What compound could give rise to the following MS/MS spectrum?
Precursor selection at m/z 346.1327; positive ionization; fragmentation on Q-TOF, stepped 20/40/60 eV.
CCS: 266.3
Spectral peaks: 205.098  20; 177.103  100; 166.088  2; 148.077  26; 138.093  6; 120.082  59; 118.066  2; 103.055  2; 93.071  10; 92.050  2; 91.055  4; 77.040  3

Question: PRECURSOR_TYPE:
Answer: [M+H]+
Question: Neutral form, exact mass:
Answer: 345.1244
Question: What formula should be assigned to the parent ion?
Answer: C18H21ClN3O2+
Question: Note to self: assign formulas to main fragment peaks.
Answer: 148.077 C9H10NO+; 120.082 C8H10N+; 93.071 C7H9+; 91.055 C7H7+; 77.040 C6H5+
Question: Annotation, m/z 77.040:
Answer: C6H5+
Question: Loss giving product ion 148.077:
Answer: C9H11ClN2O
Question: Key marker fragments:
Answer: 77.040 = phenyl
Question: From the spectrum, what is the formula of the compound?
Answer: C18H20ClN3O2
Question: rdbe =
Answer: 10
Question: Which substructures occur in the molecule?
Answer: amide; benzene ring; pyridine; aryl chloride
Question: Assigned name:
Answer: N-(2-chloro-4-methylphenyl)-2-{[5-(propan-2-yl)pyridin-2-yl]formamido}acetamide
Question: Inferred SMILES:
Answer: Cc1ccc(NC(=O)CNC(=O)c2ccc(C(C)C)cn2)c(Cl)c1
